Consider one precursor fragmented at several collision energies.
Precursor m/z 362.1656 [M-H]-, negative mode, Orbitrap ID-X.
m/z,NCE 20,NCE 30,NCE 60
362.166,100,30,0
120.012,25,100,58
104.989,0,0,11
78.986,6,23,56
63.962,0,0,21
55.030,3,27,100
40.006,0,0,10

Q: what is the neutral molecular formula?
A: C17H25N5O2S
Q: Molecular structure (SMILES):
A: Cc1ccc(C2CCN(c3nnc(C(C)NS(C)(=O)=O)n3C)C2)cc1
